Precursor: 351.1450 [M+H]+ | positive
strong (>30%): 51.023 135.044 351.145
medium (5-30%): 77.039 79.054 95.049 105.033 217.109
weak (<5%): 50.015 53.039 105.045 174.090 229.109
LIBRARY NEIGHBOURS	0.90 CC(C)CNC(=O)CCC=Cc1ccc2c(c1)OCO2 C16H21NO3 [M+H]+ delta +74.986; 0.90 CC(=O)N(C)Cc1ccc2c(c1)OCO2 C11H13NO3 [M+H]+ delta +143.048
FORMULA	C19H18N4O3
DIAGNOSTIC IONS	135.044 = methylenedioxybenzyl or methoxybenzoyl; 77.039 = phenyl
CLASS	Diazines / Pyrimidines and pyrimidine derivatives
SMILES	COc1cccc(-c2cc(NCc3ccc4c(c3)OCO4)nc(N)n2)c1
INSTRUMENT	Orbitrap ID-X, MSn scans merged into one pseudo-MS2
COLLISION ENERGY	stepped or merged NCE 20/40/45/60
